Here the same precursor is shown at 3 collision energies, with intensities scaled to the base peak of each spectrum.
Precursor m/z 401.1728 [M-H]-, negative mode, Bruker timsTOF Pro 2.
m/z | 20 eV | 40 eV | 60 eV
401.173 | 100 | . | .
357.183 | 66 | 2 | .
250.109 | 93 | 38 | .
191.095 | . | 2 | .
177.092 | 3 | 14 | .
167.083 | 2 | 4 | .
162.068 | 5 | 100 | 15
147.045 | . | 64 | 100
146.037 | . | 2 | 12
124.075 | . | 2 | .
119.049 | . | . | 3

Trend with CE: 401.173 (C21H25N2O6-) dominant early, 147.045 (C9H7O2-) dominant late.
Fragments	357.183 C20H25N2O4-, 250.109 C13H16NO4-, 177.092 C11H13O2-, 162.068 C10H10O2-, 147.045 C9H7O2-, 146.037 C9H6O2-
Formula	C21H26N2O6
Smiles	c1c(OC)c(OC)cc2c1C(CC(=O)O)N(C(=O)CCc1c(C)noc1C)CC2
